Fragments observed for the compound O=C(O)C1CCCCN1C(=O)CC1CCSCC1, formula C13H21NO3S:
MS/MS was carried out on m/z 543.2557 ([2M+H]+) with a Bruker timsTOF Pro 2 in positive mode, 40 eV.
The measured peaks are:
abundant [30-100%] | 143.0528 / 130.0865
less abundant [5-30%] | 272.1319 / 115.0586 / 99.0268
low abundance [0-5%] | 84.0811
CCS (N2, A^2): 219.5
